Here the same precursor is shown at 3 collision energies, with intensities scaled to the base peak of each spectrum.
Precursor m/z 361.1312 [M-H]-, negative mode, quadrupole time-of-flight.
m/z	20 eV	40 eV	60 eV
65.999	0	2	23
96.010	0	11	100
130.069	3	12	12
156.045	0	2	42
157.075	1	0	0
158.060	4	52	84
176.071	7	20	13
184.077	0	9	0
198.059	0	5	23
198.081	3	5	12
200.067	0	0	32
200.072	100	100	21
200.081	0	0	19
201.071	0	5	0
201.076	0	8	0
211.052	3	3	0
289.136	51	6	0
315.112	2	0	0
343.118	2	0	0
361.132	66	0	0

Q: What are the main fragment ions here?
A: 176.071 C10H10NO2-; 156.045 C10H6NO-; 96.010 C4H2NO2-; 65.999 C3NO-
Q: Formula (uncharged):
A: C20H18N4O3
Q: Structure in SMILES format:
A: O=C(O)C1Cc2ccccc2CN1C(=O)c1cn(Cc2ccccc2)nn1
